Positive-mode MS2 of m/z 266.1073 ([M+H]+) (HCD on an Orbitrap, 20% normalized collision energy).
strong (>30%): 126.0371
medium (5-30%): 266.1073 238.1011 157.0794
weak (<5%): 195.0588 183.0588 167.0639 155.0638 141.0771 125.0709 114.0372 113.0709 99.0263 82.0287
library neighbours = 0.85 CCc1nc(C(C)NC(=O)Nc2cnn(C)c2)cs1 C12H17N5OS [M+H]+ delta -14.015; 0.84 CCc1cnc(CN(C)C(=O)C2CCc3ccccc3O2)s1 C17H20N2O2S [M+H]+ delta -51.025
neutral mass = 265.0997
formula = C11H15N5OS
precursor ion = C11H16N5OS+
fragments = 167.0639 C8H11N2S+, 157.0794 C7H13N2S+, 126.0371 C6H8NS+
groups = amide, thiazole
smiles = CCc1cnc(CN(C)C(=O)c2cnnn2C)s1
